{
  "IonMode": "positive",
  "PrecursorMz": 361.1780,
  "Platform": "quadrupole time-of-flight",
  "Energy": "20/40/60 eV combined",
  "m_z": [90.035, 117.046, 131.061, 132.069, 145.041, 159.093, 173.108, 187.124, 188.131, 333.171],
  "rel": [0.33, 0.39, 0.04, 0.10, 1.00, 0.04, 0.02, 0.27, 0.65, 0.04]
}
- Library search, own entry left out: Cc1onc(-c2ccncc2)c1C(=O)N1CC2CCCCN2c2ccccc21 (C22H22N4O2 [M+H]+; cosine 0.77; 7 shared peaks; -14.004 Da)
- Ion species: [M+H]+
- Deduce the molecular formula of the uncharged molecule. C20H20N6O
- Parent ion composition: C20H21N6O+
- Which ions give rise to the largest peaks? 188.131 C12H16N2+; 187.124 C12H15N2+; 159.093 C10H11N2+; 132.069 C8H8N2+; 131.061 C8H7N2+; 90.035 C6H4N+
- double_bond_equivalents: 14
- Molecular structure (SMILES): O=C(c1cccc(-n2cnnn2)c1)N1CC2CCCCN2c2ccccc21
